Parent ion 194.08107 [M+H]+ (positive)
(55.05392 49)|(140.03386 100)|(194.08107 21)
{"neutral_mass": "193.0739", "candidate_formulas": "C10H11NO3 (-0.5 ppm), C8H13F2NS (+0.6 ppm), C5H12ClN5O (+3.9 ppm)", "formula": "C10H11NO3", "precursor_ion": "C10H12NO3+", "smiles": "O=C(O)c1ccnc(OC2CCC2)c1", "instrument": "Orbitrap ID-X", "collision_energy": "NCE 15"}
